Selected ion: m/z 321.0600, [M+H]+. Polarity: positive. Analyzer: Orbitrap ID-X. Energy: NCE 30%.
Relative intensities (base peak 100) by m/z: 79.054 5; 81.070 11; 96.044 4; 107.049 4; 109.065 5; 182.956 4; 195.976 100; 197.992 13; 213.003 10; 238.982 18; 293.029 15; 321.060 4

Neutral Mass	320.0524
Formula	C15H17BrN2O
Rdbe	8
Smiles	CC(=NNC(=O)C1CC12CCC2)c1ccc(Br)cc1
